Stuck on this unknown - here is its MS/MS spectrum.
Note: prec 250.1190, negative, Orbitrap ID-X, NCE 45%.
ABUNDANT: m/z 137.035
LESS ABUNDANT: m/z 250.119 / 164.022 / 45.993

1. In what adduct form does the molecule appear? [M-H]-
2. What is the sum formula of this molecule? C12H17N3O3
3. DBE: 6
4. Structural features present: amide; primary amine; nitro; benzene ring
5. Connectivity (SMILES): c1cc(NC(=O)C(N)CC(C)C)ccc1[N+](=O)[O-]
